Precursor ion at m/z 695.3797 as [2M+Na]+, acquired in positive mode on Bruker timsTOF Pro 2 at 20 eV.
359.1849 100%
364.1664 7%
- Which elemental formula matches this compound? C20H24N4O
- Fragmentation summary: 359.1849 C20H24N4NaO+
- Hydrogen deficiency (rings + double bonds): 11
